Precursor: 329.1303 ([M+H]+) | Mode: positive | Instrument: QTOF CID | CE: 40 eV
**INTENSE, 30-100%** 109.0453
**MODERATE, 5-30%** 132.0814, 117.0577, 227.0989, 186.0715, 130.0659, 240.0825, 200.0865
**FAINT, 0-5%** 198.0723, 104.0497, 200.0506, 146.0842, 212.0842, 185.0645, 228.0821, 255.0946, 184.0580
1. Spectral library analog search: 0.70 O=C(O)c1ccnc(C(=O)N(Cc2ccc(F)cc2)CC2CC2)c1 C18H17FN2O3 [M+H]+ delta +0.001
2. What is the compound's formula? C18H17FN2O3
3. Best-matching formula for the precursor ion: C18H18FN2O3+
4. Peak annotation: 227.0989 C14H12FN2+; 117.0577 C8H7N+; 109.0453 C7H6F+
5. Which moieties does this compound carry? carboxylic acid, amide, benzene ring, pyridine, aryl fluoride
6. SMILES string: O=C(O)c1cc(C(=O)N(Cc2ccccc2F)C2CCC2)ccn1
